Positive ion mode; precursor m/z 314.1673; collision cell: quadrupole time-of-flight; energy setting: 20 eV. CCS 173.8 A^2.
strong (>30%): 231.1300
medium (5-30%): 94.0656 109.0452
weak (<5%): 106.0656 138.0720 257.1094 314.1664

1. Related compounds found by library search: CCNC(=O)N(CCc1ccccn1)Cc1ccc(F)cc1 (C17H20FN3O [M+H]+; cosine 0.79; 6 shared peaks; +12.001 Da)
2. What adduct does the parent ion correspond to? [M+H]+
3. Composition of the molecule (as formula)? C18H20FN3O
4. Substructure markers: 109.0452 = fluorobenzyl
5. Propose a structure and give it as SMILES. O=C(NC1CC1)N(CCc1ccccn1)Cc1ccc(F)cc1
